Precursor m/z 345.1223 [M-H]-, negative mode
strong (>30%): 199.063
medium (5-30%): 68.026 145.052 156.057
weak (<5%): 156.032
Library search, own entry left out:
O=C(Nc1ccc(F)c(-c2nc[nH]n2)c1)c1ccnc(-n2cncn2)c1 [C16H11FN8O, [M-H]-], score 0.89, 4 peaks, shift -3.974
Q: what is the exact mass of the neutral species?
346.1291
Elemental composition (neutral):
C17H14N8O
MS2 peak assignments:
199.063 C10H7N4O-; 156.057 C9H6N3-; 145.052 C7H5N4-; 68.026 C2H2N3-
Can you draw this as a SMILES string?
Cc1nc(-c2cccc(NC(=O)c3ccnc(-n4cncn4)c3)c2)n[nH]1
What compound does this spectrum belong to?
N-[3-(5-methyl-1H-1,2,4-triazol-3-yl)phenyl]-2-(1H-1,2,4-triazol-1-yl)pyridine-4-carboxamide
Which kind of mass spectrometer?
Bruker timsTOF Pro 2
Which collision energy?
40 eV
Collision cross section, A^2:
188.2
